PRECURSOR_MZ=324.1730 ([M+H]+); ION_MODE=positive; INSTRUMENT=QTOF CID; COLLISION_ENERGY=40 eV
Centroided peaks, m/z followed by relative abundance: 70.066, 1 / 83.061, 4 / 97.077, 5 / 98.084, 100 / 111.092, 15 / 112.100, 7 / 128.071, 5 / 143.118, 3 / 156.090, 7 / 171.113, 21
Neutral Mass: 323.1645
Formula: C16H22FN3O3
Smiles: COC(=O)CN1CCN(CCC(=O)Nc2cccc(F)c2)CC1
Name: methyl 2-(4-{2-[(3-fluorophenyl)carbamoyl]ethyl}piperazin-1-yl)acetate
